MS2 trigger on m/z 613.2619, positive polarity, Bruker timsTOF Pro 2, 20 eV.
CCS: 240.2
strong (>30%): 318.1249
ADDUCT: [2M+Na]+
NEUTRAL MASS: 295.1354
FORMULA: C14H21N3O2S
FRAGMENTS: 318.1249 C14H21N3NaO2S+
